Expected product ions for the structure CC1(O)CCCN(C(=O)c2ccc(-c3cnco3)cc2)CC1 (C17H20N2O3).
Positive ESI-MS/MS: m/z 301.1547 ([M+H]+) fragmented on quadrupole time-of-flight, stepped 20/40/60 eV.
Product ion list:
[89.039,30] [C7H5+]
[116.050,10] [C8H6N+]
[117.034,4] [C8H5O+]
[144.045,8] [C9H6NO+]
[172.040,100] [C10H6NO2+]
[283.145,30] [C17H19N2O2+]
[301.156,3] [C17H21N2O3+]
